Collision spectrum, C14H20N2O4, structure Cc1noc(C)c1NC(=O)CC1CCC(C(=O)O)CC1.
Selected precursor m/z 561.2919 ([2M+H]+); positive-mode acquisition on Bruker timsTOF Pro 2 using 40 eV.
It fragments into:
81.071 | 0.03
95.060 | 0.03
95.086 | 0.08
96.046 | 0.02
113.072 | 0.54
123.081 | 0.16
141.091 | 0.14
152.108 | 0.02
179.118 | 0.03
235.144 | 0.53
238.143 | 0.02
263.140 | 0.34
281.150 | 1.00
